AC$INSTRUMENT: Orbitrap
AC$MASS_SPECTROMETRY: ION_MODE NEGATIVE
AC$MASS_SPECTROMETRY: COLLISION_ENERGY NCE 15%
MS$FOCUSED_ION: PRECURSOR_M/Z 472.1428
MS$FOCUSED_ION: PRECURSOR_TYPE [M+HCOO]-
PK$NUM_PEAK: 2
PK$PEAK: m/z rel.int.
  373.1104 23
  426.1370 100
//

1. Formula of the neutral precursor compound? C24H18FN5O2
2. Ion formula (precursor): C25H19FN5O4-
3. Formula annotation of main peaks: 426.1370 C24H17FN5O2-, 373.1104 C21H14FN4O2-
4. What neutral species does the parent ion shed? CH2O2 (formic acid from the adduct) to 426.1370
5. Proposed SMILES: N#CCCn1cc(C(=O)Nc2ccc(F)c(C(N)=O)c2)c(-c2cccc3ccccc23)n1
